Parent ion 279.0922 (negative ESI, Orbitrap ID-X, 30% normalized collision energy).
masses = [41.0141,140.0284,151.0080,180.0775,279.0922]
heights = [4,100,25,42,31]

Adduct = [M-H]-
Formula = C12H16N4O2S
Groups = alcohol; urea; piperidine
Smiles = O=C(Nc1nc(C2CC2)ns1)N1CCC2(O)CC2C1
